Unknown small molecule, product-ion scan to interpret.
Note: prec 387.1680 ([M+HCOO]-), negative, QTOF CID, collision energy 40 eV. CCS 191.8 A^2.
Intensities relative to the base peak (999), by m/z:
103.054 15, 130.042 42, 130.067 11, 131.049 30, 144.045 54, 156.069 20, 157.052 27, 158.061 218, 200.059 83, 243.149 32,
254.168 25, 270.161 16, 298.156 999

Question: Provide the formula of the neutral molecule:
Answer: C18H22N4O3
Question: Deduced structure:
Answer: NC(=O)N1CCCC(CNC(=O)Cc2cc(-c3ccccc3)on2)C1
